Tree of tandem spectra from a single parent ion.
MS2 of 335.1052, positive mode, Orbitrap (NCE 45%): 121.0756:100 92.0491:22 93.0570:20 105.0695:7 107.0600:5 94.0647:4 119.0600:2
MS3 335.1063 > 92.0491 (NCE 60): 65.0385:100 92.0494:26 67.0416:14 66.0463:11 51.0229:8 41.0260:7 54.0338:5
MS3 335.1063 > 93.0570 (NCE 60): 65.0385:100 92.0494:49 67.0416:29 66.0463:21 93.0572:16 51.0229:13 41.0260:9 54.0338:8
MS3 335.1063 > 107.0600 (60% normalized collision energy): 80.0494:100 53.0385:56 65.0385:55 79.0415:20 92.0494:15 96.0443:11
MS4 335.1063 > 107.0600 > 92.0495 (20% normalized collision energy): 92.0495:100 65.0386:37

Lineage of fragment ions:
C16H19N2O4S+ -(C10H13NO4S)-> C6H6N+
C16H19N2O4S+ -(C10H12NO4S)-> C6H7N+
C16H19N2O4S+ -(C10H12O4S)-> C6H7N2+ -(HN)-> C6H6N+
1. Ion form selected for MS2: [M+H]+
2. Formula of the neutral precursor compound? C16H18N2O4S
3. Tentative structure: CCc1ccccc1S(=O)(=O)N(CC(=O)O)Cc1cccnc1
